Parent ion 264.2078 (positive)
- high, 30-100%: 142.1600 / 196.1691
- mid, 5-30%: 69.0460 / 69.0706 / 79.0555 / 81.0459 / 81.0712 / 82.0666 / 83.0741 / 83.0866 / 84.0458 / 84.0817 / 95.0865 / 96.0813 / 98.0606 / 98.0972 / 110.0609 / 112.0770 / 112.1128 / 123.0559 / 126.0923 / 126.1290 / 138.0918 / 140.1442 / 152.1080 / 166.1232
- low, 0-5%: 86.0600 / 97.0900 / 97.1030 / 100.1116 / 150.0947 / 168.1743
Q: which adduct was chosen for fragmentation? [M+H]+
Formula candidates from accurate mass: C15H25N3O (+2.9 ppm), C13H30NO2P (-3.4 ppm), C12H29N3OS (-9.9 ppm); 6 CHNOPSFCl formulas within 10 ppm
Anyone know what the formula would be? C15H25N3O
Which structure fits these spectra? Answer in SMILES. c1cnn(CCC(=O)N2CCCC(CCC)CC2)c1
Which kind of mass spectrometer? Bruker timsTOF Pro 2
Which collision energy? 60 eV
